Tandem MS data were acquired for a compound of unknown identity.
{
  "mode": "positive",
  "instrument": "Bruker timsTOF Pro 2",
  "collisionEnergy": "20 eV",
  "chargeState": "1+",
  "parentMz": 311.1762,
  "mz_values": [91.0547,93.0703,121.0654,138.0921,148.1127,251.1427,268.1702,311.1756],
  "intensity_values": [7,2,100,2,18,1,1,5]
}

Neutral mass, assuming [M+H]+: 311.1762 - 1.0073 = 310.1689 Da.
Taking C19H22N2O2 from the 25 candidates at 10 ppm (+2.6 ppm error, RDBE 10).
Interpreting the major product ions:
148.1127 C10H14N+, loss of C9H9NO2
121.0654 C8H9O+, loss of C11H14N2O
91.0547 C7H7+, loss of C12H16N2O2; benzyl/tropylium
Fragment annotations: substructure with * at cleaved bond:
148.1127 *NCC1(c2ccccc2)CC1
121.0654 *Cc1ccccc1OC
91.0547 *Cc1ccccc1*
Taken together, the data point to O(C)c1ccccc1CNC(=O)NCC1(c2ccccc2)CC1 (C19H22N2O2).
